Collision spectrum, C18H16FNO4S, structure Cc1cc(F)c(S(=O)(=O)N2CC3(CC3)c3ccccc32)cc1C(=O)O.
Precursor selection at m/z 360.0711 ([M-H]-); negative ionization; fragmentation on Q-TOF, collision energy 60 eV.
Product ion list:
108.0384 | 38.0 "C7H5F-"; 116.0503 | 2.1 "C8H6N-"; 124.0324 | 4.7 "C7H5FO-"; 129.0577 | 13.2; 142.0656 | 3.1 "C10H8N-"; 144.0819 | 100.0 "C10H10N-"
